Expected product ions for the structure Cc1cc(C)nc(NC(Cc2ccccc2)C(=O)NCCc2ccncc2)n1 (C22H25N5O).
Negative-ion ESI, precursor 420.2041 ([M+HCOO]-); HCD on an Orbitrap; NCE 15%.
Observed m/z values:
44.9976; 100 | 146.0595; 14 | 269.1384; 24 "C15H17N4O-" | 374.1963; 34 "C22H24N5O-"
